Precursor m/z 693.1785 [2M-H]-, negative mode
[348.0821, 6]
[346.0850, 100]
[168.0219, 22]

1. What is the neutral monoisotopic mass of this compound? 347.0924
2. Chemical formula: C18H18ClNO4
3. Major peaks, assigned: 346.0850 C18H17ClNO4-; 168.0219 C8H7ClNO-
4. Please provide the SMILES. COc1cccc(C(CC(=O)O)NC(=O)c2ccc(Cl)cc2C)c1
5. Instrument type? Bruker timsTOF Pro 2
6. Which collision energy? 20/40/60 eV combined
7. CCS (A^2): 244.1
